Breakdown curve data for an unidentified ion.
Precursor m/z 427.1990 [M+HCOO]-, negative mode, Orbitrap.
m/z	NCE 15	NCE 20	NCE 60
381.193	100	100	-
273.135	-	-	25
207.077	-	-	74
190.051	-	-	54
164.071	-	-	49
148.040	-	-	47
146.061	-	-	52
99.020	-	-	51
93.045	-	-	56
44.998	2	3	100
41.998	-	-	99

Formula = C21H26N4O3
Smiles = COc1cccc(C(=O)NCC(=O)NCC2CCN(c3ccncc3)CC2)c1
